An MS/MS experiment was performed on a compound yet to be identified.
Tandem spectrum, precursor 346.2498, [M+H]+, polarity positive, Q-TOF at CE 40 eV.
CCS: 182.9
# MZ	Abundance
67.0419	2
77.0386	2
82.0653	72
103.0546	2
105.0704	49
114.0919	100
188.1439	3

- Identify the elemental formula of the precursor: C20H32N3O2+
- Is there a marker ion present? 77.0386 = phenyl
- Molecular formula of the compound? C20H31N3O2
- Identify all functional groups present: amide; methoxy; tertiary amine; benzene ring; piperidine; pyrrolidine
- Common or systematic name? (2S,4S)-4-methoxy-1-methyl-N-{1-[(2-methylphenyl)methyl]piperidin-4-yl}pyrrolidine-2-carboxamide
- Resolved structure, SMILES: C1CN(Cc2ccccc2C)CCC1NC(=O)C1CC(OC)CN1C
